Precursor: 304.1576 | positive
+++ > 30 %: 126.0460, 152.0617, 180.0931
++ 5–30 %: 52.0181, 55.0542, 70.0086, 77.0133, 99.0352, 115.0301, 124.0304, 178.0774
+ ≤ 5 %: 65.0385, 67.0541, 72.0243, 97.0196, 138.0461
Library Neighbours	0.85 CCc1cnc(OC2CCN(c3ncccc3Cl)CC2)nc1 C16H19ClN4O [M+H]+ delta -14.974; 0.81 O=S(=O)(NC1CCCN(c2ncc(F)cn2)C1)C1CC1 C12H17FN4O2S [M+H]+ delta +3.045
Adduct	[M+H]+
Neutral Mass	303.1495
Candidate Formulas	C17H22ClN3 (+0.3 ppm), C15H18FN5O (+2.6 ppm), C14H23ClFN3O (-3.4 ppm), C15H21N5S (-4.8 ppm); 11 CHNOPSFCl formulas within 5 ppm
Formula	C15H18FN5O
Precursor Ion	C15H19FN5O+
Fragments	180.0931 C9H11FN3+; 178.0774 C9H9FN3+; 152.0617 C7H7FN3+; 126.0460 C5H5FN3+; 99.0352 C4H4FN2+
Smiles	O(c1ncc(CC)cn1)C1CCN(c2ncc(F)cn2)CC1
Instrument	Orbitrap ID-X, MSn scans merged into one pseudo-MS2
Collision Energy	merged NCE 15/20/40/60
